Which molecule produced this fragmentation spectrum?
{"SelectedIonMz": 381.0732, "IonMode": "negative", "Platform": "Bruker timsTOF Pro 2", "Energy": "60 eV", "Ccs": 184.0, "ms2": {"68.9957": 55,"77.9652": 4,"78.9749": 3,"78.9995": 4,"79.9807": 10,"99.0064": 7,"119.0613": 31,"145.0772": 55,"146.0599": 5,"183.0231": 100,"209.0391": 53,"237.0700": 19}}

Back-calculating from [M-H]-, 381.0732 + 1.0073 yields a neutral mass of 382.0805 Da.
Accurate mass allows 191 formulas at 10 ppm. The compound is C14H17F3N2O5S (-1.4 ppm, 6 rings plus double bonds).
Observed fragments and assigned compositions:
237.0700 C11H13N2O2S-, loss of C3H3F3O3
183.0231 C7H7N2O2S-, loss of C7H9F3O3
146.0599 C9H8NO-, loss of C5H8F3NO4S
99.0064 C2H2F3O-, loss of C12H14N2O4S
79.9807 H2NO2S-, loss of C14H14F3NO3
77.9652 NO2S-, loss of C14H16F3NO3
68.9957 CF3-, loss of C13H16N2O5S
Which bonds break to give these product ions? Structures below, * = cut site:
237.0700 *c1cc(S(N)(=O)=O)ccc1N1CCCC(*)C1
99.0064 *OCC(F)(F)F
79.9807 *S(N)(=O)=O
77.9652 *S(N)(=O)=O
With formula C14H17F3N2O5S, the structure that explains the spectrum is NS(=O)(=O)c1ccc(N2CCCC(OCC(F)(F)F)C2)c(C(=O)O)c1.
